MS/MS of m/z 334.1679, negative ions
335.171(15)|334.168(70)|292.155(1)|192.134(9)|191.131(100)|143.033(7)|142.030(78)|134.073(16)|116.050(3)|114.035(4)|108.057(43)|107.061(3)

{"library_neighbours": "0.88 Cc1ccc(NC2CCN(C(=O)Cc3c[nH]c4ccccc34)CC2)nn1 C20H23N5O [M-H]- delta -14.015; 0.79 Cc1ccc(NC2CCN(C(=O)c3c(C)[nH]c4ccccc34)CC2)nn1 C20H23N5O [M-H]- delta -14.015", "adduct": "[M-H]-", "formula": "C19H21N5O", "groups": "amide, nitrile, benzene ring, piperidine", "smiles": "C(=O)(Cc1ccc(C#N)cc1)N1CCC(Nc2ccc(C)nn2)CC1", "name": "4-(2-{4-[(6-methylpyridazin-3-yl)amino]piperidin-1-yl}-2-oxoethyl)benzonitrile", "instrument": "Bruker timsTOF Pro 2", "collision_energy": "stepped 20/40/60 eV", "ccs": "186.3"}
